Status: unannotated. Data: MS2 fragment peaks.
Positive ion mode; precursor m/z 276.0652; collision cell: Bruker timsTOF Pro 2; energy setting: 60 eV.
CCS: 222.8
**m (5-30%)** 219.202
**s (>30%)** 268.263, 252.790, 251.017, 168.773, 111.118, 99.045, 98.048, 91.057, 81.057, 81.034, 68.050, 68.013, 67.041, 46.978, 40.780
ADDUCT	[M+H]+
FORMULA	C9H13N3O5S
GROUPS	carboxylic acid; sulfonamide
SMILES	Cc1onc(N)c1S(=O)(=O)NC1CC(C(=O)O)C1
